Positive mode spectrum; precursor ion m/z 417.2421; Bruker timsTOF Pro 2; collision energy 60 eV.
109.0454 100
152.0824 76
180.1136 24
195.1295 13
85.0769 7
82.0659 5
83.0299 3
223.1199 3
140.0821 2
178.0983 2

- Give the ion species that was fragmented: [M+H]+
- MONOISOTOPIC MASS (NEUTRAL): 416.2336
- Which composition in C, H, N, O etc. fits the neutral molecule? C21H29FN6O2
- Formula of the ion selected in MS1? C21H30FN6O2+
- Unsaturation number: 10
- Top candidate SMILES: O=C(NCCCn1nc2n(c1=O)CCCC2)N1CCN(Cc2ccccc2F)CC1
